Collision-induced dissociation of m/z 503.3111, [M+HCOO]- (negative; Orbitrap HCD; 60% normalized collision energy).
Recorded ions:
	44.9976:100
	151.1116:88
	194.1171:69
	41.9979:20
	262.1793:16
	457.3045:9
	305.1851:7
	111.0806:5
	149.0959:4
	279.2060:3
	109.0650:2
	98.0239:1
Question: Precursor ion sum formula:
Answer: C28H43N2O6-
Question: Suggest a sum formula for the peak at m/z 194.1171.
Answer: C11H16NO2-
Question: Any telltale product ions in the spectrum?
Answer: 41.9979 = cyanate
Question: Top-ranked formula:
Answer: C27H42N2O4
Question: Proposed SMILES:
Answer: CC12CCC(C(=O)NCCCCCNC(=O)C34CCC(C)(C(=O)C3)C4(C)C)(CC1=O)C2(C)C
